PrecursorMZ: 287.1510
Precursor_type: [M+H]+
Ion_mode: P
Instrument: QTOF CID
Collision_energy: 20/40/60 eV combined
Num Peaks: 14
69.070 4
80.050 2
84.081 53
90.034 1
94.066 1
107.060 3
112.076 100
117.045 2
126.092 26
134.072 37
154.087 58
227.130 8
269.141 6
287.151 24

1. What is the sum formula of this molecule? C15H18N4O2
2. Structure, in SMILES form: CC(=O)N1CCCC(C(=O)Nc2ccc3c[nH]nc3c2)C1
